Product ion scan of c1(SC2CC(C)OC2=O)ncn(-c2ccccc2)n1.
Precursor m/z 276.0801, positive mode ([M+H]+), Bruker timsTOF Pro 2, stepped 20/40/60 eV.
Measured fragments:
>30% at m/z 276.0812 [C13H14N3O2S+] 178.0443 [C8H8N3S+] 176.0287 [C8H6N3S+].
5-30% at m/z 119.0614 204.0602 [C10H10N3S+] 149.0176 146.0722 [C8H8N3+].
<5% at m/z 85.0117 [C4H5S+] 109.0118 230.0757 [C12H12N3S+] 77.0398 [C6H5+] 104.0504 258.0704 [C13H12N3OS+].
Collision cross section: 158.8
